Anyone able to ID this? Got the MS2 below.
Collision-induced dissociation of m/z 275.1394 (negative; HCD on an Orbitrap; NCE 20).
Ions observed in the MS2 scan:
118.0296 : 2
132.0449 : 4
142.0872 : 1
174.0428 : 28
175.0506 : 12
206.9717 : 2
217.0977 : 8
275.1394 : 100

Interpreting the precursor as [M-H]- gives M = 275.1394 + 1.0073, i.e. 276.1467 Da.
7 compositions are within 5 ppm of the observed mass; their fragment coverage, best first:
C15H20N2O3 -2.6 ppm, 94%
C8H17FN8O2 +3.0 ppm, 84%
C10H21ClN6O +0.5 ppm, 14%
C9H21N6O2P +1.1 ppm, 14%
The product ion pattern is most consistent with C15H20N2O3 (mass error -2.6 ppm, RDBE 7).
What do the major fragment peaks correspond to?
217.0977 C12H13N2O2-, loss of C3H6O
175.0506 C9H7N2O2-, loss of C6H12O
174.0428 C9H6N2O2-, loss of C6H13O
132.0449 C8H6NO-, loss of C7H13NO2
Rough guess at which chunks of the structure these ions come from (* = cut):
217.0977 *C(C)(C)NC(=O)Cc1noc2ccccc12
175.0506 *NC(=O)Cc1noc2ccccc12
174.0428 *NC(=O)Cc1noc2ccccc12
132.0449 *Cc1noc2ccccc12
We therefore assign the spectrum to CC(C)(O)C(C)(C)NC(=O)Cc1noc2ccccc12, a compound of formula C15H20N2O3.
